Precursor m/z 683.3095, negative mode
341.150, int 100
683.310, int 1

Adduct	[2M-H]-
Formula	C19H22N2O4
Fragments	341.150 C19H21N2O4-
Instrument	Bruker timsTOF Pro 2
Collision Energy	20 eV
Ccs	259.2
